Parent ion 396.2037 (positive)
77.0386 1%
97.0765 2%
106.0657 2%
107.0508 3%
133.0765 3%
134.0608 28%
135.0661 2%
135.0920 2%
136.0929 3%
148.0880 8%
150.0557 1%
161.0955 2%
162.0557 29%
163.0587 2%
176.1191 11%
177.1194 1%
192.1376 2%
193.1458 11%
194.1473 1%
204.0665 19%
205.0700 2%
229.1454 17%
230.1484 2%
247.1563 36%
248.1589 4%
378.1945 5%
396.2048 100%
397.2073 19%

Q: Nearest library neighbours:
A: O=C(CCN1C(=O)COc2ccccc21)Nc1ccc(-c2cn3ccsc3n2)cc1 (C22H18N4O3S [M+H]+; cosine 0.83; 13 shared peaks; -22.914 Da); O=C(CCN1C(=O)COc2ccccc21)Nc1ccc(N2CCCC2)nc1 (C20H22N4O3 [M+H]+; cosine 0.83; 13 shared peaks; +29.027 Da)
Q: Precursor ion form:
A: [M+H]+
Q: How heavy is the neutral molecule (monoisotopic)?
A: 395.1957
Q: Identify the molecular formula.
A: C21H25N5O3
Q: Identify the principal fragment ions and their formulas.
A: 247.1563 C13H19N4O+, 229.1454 C13H17N4+, 204.0665 C11H10NO3+, 162.0557 C9H8NO2+, 134.0608 C8H8NO+
Q: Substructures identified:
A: amide, lactam, tertiary amine, benzene ring, pyridine, piperazine
Q: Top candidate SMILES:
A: O1CC(=O)N(CCC(=O)Nc2ccc(N3CCN(C)CC3)cn2)c2ccccc21
Q: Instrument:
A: Bruker timsTOF Pro 2
Q: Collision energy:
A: stepped 20/40/60 eV
Q: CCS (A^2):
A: 201.2
